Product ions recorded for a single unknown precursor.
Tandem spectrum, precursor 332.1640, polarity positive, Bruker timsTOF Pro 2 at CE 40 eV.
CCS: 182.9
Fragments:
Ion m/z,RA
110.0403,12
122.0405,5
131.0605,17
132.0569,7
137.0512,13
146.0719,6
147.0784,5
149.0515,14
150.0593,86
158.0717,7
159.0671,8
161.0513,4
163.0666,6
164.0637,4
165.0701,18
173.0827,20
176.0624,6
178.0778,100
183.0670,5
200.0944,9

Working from [M+H]+: M = 332.1640 - 1.0073 = 331.1567 Da.
Only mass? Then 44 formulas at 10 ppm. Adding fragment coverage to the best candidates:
C12H19F2N7O2 -0.3 ppm, 86%
C13H23FN5O2P -1.9 ppm, 79%
C9H26ClN7O2S +3.0 ppm, 77%
C15H18FN7O +3.1 ppm, 100%
C12H22FN7OS -7.0 ppm, 86%
Top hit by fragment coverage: C15H18FN7O [+3.1 ppm, RDBE 10]
Going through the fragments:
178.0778 C9H9FN3+, loss of C6H10N4O
176.0624 C9H7FN3+, loss of C6H12N4O
164.0637 C8H7FN3+, loss of C7H12N4O
122.0405 C7H5FN+, loss of C8H14N6O
110.0403 C6H5FN+, loss of C9H14N6O
Substructure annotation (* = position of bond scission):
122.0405 *CNc1ccc(F)c(*)c1
110.0403 *Nc1ccc(F)c(*)c1
Final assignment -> N-[(5-butyl-1,2,4-oxadiazol-3-yl)methyl]-4-fluoro-3-(5-methyl-1H-1,2,3,4-tetrazol-1-yl)aniline, C15H18FN7O, CCCCc1nc(CNc2ccc(F)c(-n3nnnc3C)c2)no1
